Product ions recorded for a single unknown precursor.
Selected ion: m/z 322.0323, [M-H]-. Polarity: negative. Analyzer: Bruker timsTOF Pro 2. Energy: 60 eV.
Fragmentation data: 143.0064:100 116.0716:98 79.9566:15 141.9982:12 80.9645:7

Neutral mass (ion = [M-H]-): 322.0323 + 1.0073 = 323.0396 Da.
Accurate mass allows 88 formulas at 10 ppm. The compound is C12H15ClFNO4S (+0.4 ppm, 5 rings plus double bonds).
Diagnostic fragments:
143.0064 C7H5ClF-, loss of C5H9NO4S
116.0716 C5H10NO2-, loss of C7H4ClFO2S
79.9566 O3S-, loss of C12H14ClFNO
Explained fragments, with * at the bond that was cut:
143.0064 *Cc1cc(F)ccc1Cl
116.0716 *N(CCC)CC(=O)O
Solution: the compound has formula C12H15ClFNO4S and SMILES CCCN(CC(=O)O)S(=O)(=O)Cc1cc(F)ccc1Cl.
